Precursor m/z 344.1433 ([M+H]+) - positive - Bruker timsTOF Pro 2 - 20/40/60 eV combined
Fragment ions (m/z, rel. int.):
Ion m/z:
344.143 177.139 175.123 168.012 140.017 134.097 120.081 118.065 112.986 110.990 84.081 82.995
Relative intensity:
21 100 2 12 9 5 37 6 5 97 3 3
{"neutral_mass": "343.1354", "precursor_ion": "C18H22N3O2S+", "fragments": "177.139 C11H17N2+; 168.012 C7H6NO2S+; 140.017 C6H6NOS+; 120.081 C8H10N+; 110.990 C5H3OS+", "formula": "C18H21N3O2S", "rdbe": "10", "groups": "amide, aniline nitrogen, benzene ring, piperazine, thiophene", "smiles": "C(=O)(NCC(=O)N1CCN(c2ccccc2)C(C)C1)c1cccs1"}
